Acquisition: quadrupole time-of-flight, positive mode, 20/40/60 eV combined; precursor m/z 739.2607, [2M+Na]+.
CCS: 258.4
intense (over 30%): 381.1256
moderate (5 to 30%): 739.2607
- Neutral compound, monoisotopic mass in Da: 358.1351
- what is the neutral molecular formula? C19H22N2O3S
